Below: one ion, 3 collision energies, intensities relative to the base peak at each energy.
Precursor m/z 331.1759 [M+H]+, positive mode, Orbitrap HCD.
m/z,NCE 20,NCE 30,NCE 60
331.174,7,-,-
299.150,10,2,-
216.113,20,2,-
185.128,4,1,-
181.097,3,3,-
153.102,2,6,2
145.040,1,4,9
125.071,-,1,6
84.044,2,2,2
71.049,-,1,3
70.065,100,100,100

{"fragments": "299.150 C16H19N4O2+, 216.113 C12H14N3O+, 70.065 C4H8N+", "formula": "C17H22N4O3", "smiles": "COCCCNC(=O)N1CCCC1c1nc(-c2ccccc2)no1"}
